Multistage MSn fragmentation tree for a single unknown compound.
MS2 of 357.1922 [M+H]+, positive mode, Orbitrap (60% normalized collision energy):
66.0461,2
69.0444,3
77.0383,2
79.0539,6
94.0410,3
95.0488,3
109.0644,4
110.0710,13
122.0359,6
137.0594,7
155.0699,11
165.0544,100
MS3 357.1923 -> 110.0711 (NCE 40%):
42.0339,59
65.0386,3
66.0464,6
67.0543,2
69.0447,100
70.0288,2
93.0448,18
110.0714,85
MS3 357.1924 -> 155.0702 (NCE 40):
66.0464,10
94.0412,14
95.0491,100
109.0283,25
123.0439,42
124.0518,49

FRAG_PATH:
C19H25N4O3+ -(C14H17NO3)-> C5H8N3+
1. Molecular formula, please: C19H24N4O3
2. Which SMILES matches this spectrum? COc1ccc(C(=O)N2CCC(Nc3ccnc(C)n3)CC2)cc1OC
